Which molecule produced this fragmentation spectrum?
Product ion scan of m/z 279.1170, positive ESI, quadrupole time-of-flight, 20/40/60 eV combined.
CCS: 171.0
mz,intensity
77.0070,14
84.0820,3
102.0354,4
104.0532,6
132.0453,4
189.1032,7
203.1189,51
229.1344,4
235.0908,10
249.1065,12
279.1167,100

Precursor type [M+H]+; M(neutral) = 279.1170 - 1.0073 = 278.1097 Da.
Formula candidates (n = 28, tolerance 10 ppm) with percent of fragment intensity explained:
C14H18N2O2S +3.0 ppm, 79%
C9H19ClN6S +6.0 ppm, 68%
C7H15FN8OS +8.5 ppm, 62%
Unlike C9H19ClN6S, C14H18N2O2S can explain m/z 249.1065, namely as C13H17N2OS+.
C14H18N2O2S accounts for the largest share of fragment intensity and is selected (+3.0 ppm, RDBE 7).
Assign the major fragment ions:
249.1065 C13H17N2OS+, loss of formaldehyde (CH2O)
235.0908 C12H15N2OS+, loss of C2H4O
203.1189 C12H15N2O+, loss of C2H4OS
189.1032 C11H13N2O+, loss of C3H6OS
77.0070 C2H5OS+, loss of C12H14N2O
Compound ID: 4-[3-(1-oxo-1lambda4-thiomorpholin-4-yl)propoxy]benzonitrile; molecular formula C14H18N2O2S; SMILES N#Cc1ccc(OCCCN2CCS(=O)CC2)cc1
